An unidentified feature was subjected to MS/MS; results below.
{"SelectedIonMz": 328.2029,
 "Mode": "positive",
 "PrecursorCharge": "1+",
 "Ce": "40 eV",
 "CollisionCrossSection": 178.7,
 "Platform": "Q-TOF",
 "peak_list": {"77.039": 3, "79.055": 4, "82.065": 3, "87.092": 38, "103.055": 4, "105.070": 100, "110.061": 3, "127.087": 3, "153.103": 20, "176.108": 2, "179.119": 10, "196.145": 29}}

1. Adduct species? [M+H]+
2. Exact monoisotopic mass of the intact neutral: 327.1947
3. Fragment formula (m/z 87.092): C4H11N2+
4. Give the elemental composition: C19H25N3O2
5. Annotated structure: Cc1ccc(CC(=O)N2CCN(C(=O)CC(C)(C)C#N)CC2)cc1
6. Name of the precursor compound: 2,2-dimethyl-4-{4-[2-(4-methylphenyl)acetyl]piperazin-1-yl}-4-oxobutanenitrile
